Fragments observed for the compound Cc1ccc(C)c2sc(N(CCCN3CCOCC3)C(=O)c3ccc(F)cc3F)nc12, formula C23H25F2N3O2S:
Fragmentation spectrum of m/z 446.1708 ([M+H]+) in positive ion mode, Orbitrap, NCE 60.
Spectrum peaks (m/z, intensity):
30-100%: 141.0143 [C7H3F2O+]
5-30%: 100.0753 [C5H10NO+] / 128.1067 [C7H14NO+]
